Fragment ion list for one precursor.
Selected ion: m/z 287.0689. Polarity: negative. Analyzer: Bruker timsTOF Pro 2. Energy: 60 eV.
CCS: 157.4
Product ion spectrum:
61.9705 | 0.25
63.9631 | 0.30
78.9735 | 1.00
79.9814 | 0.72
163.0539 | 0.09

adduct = [M-H]-
formula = C9H15F3N2O3S
smiles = C1CCN(C(=O)CCC(F)(F)F)CC1S(N)(=O)=O
